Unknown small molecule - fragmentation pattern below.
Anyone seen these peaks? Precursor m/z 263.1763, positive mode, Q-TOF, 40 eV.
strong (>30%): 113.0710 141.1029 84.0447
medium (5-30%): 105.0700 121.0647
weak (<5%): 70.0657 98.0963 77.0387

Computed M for [M+H]+: 263.1763 - 1.0073 = 262.1690
8 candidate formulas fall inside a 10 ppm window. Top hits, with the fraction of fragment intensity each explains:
C12H23FN2O3 -0.9 ppm, 94%
C15H22N2O2 +3.4 ppm, 100%
C8H19FN8O +9.3 ppm, 94%
Most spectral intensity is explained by C15H22N2O2; it sits at +3.4 ppm with RDBE 6.
Can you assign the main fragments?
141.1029 C7H13N2O+, loss of C8H10O
121.0647 C8H9O+, loss of C7H14N2O
113.0710 C5H9N2O+, loss of C10H14O
105.0700 C8H9+, loss of C7H14N2O2
84.0447 C4H6NO+, loss of C11H17NO
70.0657 C4H8N+, loss of C11H15NO2
Fragment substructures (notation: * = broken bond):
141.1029 *CC(C)NC(=O)N1CCC1
121.0647 *Oc1c(C)cccc1C
113.0710 *C(*)NC(=O)N1CCC1
105.0700 *c1c(C)cccc1C
Identified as O=C(NC(C)COc1c(C)cccc1C)N1CCC1 (molecular formula C15H22N2O2).
